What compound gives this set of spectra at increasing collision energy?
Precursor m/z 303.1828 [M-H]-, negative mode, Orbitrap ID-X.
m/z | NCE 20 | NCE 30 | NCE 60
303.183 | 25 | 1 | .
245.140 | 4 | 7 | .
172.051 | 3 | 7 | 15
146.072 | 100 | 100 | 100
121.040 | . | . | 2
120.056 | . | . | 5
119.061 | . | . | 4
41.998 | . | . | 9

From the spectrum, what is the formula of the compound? C16H24N4O2. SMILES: CCCN(CC(C)(C)O)C(=O)Nc1ccn2cc(C)nc2c1.
